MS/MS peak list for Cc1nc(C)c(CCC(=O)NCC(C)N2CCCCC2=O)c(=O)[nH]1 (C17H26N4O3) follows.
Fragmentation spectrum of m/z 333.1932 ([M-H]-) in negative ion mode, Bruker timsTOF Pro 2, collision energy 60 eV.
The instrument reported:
96.0455|147 [C5H6NO-]; 98.0611|635 [C5H8NO-]; 123.0559|190 [C6H7N2O-]; 135.0564|656 [C7H7N2O-]; 136.0645|646 [C7H8N2O-]; 146.0725|33 [C8H8N3-]; 149.0722|1000 [C8H9N2O-]; 151.0896|41 [C8H11N2O-]; 162.0431|361 [C8H6N2O2-]; 174.0658|38 [C9H8N3O-]; 175.0526|61 [C9H7N2O2-]; 176.0842|53 [C9H10N3O-]; 177.0671|108 [C9H9N2O2-]; 188.1209|23 [C11H14N3-]; 214.1006|22; 234.1232|24 [C12H16N3O2-]
